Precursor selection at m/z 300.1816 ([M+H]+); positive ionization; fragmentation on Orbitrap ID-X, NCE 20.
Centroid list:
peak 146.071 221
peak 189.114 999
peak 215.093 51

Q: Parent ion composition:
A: C16H22N5O+
Q: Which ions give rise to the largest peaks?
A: 215.093 C11H11N4O+, 189.114 C10H13N4+, 146.071 C8H8N3+
Q: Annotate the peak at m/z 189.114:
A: C10H13N4+
Q: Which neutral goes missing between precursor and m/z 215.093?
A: C5H11N
Q: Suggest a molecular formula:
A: C16H21N5O
Q: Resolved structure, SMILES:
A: N#Cc1cccnc1N1CCN(C(=O)NCC2CCC2)CC1
